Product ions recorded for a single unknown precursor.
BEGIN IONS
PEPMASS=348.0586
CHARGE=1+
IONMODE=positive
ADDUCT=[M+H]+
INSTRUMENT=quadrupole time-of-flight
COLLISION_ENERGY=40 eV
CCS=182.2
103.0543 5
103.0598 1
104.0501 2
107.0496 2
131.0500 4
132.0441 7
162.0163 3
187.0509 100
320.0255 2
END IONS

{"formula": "C14H13N5O2S2", "groups": "amide, phenol, thioether, benzene ring, pyrazole", "smiles": "n1[nH]c(C(=O)Nc2nnc(SCC)s2)cc1-c1ccccc1O"}
